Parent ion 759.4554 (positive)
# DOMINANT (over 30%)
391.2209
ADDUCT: [2M+Na]+
NEUTRAL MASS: 368.2325
FORMULA: C20H28N6O
RDBE: 10
INSTRUMENT: Bruker timsTOF Pro 2
COLLISION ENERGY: 20/40/60 eV combined
CCS: 274.6
